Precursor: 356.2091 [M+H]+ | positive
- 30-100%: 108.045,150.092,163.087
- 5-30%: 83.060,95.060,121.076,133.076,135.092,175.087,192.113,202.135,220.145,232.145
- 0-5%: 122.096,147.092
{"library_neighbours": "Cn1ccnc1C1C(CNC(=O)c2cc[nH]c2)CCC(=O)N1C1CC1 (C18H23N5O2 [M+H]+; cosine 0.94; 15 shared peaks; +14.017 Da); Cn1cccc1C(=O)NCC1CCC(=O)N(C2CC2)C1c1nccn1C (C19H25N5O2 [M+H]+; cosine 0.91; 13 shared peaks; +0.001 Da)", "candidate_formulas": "C17H30N3O3P (-1.8 ppm), C19H25N5O2 (+2.8 ppm), C11H30ClN9S (-4.3 ppm), C16H29N5O2S (-6.7 ppm), C13H30ClN5O4 (+9.0 ppm); 33 CHNOPSFCl formulas within 10 ppm", "formula": "C19H25N5O2", "smiles": "c1cc(C(=O)NCC2CCC(=O)N(C3CC3)C2c2nccn2C)c(C)[nH]1", "instrument": "Bruker timsTOF Pro 2", "collision_energy": "40 eV", "ccs": "184.5"}
